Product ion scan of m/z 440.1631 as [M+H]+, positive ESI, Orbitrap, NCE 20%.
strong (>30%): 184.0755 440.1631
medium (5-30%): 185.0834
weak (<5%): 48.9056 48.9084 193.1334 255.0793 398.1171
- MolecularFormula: C23H25N3O4S
- Parent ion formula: C23H26N3O4S+
- Structural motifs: lactam, aniline nitrogen, sulfonamide, benzene ring
- SMILES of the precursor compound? CC(C)N1CCCn2cc(S(=O)(=O)Nc3ccc(Oc4ccccc4)cc3)cc2C1=O
- Chemical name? 1-OXO-N-(4-PHENOXYPHENYL)-2-(PROPAN-2-YL)-1H,2H,3H,4H,5H-PYRROLO[1,2-A][1,4]DIAZEPINE-8-SULFONAMIDE
